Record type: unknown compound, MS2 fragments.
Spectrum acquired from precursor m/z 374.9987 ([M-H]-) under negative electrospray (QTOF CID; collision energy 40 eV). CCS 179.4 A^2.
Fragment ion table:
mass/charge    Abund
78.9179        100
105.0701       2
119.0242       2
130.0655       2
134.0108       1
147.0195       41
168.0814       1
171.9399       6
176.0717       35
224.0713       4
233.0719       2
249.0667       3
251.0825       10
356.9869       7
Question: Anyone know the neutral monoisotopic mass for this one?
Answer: 376.0059
Question: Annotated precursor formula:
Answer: C16H12BrN2O4-
Question: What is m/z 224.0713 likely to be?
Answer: C14H10NO2-
Question: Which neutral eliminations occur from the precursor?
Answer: H2O (water) to 356.9869
Question: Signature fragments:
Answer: 78.9179 = bromide
Question: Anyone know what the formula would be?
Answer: C16H13BrN2O4
Question: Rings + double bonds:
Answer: 11
Question: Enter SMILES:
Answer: O=C(O)C1Cc2ccccc2CN1C(=O)c1c[nH]c(=O)c(Br)c1
